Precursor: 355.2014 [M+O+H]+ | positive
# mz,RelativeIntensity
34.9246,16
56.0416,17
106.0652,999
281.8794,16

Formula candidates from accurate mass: C21H26N2O2 (-0.6 ppm), C18H27FN2O3 (-4.0 ppm), C19H25F3N2 (+6.6 ppm); 28 CHNOPSFCl formulas within 10 ppm. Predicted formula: C21H26N2O2. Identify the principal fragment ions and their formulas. 106.0652 C7H8N+. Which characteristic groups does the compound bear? amide, tertiary amine, benzene ring, piperidine. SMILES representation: CC(=O)Nc1ccccc1CN1CCC(Oc2ccc(C)cc2)CC1. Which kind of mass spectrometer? Bruker timsTOF Pro 2. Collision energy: 60 eV. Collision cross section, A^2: 188.7.
